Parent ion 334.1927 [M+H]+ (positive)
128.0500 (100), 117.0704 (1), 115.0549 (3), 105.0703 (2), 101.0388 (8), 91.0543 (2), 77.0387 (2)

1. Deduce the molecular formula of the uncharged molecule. C21H23N3O
2. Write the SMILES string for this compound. Cc1ccc(C(CNC(=O)c2nccc3ccccc23)N(C)C)cc1
3. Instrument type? Bruker timsTOF Pro 2
4. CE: 60 eV
